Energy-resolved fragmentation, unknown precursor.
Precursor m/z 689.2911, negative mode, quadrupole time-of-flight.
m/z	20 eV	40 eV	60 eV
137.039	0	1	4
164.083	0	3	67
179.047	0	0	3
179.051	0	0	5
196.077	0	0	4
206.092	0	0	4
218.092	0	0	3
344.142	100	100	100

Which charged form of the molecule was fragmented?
[2M-H]-
Which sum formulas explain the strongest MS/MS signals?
344.142 C18H19FN3O3-; 164.083 C8H10N3O-
Elemental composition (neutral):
C18H20FN3O3
What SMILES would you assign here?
Cn1nc2c(cc1=O)CN(C(=O)CCCc1ccc(O)c(F)c1)CC2
